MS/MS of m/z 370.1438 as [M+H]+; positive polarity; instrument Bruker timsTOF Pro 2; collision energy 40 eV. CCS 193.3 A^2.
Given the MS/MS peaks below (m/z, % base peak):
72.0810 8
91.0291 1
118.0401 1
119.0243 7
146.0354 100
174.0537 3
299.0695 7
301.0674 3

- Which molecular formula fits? C19H20ClN5O
- Structure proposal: O=C(NCC(c1cccc(Cl)c1)N1CCCC1)c1ccc2nncn2c1
